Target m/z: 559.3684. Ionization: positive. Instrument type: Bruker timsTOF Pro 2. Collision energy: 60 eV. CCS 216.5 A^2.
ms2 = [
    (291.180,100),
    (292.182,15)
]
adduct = [2M+Na]+
formula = C13H24N4O2
fragments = 291.180 C13H24N4NaO2+
